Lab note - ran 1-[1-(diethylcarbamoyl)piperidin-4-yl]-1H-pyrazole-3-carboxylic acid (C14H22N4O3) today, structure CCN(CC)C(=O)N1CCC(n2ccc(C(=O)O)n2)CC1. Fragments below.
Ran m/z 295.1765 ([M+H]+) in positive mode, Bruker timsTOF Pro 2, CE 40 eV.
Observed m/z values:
# M/Z	norm. int.
67.0565	3.5
72.0459	44.4
84.0821	16.3
95.0250	49.4
100.0764	100.0
110.0609	6.0
113.0361	3.2
121.0412	2.3
125.0351	12.9
133.0766	2.5
161.0721	8.3
178.0982	5.6
204.0776	24.8
222.0883	16.9
CCS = 163.4
